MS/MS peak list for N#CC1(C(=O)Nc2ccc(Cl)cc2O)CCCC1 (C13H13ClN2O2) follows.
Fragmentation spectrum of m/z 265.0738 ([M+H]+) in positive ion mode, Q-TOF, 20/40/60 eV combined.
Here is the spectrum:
67.055|11 (C5H7+);94.066|100 (C6H8N+);96.080|8 (C6H10N+);99.000|11 (C5H4Cl+);114.011|17 (C5H5ClN+)
122.061|6 (C7H8NO+);142.007|12 (C6H5ClNO+);143.015|29;169.017|5;210.069|11 (C11H13ClNO+)
237.079|15 (C12H14ClN2O+);265.075|79 (C13H14ClN2O2+)
